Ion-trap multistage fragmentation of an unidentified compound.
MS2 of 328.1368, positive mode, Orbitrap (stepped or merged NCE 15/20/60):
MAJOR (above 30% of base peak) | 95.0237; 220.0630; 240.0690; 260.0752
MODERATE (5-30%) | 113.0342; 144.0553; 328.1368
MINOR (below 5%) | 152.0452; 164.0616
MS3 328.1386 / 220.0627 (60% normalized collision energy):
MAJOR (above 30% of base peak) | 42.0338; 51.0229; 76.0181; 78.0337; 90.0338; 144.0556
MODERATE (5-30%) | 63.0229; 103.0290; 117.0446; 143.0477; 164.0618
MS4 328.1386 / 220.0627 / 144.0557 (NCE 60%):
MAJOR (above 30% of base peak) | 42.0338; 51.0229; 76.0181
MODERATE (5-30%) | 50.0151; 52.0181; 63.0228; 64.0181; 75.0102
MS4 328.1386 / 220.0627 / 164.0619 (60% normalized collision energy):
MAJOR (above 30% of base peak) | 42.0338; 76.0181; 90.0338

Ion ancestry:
C14H17F3N5O+, minus C5H10F2 gives C9H7FN5O+, minus CHFN2O gives C8H6N3+
C14H17F3N5O+, minus C5H10F2 gives C9H7FN5O+, minus CN2O gives C8H7FN3+
Question: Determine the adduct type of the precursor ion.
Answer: [M+H]+
Question: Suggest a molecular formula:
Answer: C14H16F3N5O
Question: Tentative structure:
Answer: Cn1cc(NC(=O)c2ccnn2C2CCCC2)c(C(F)(F)F)n1
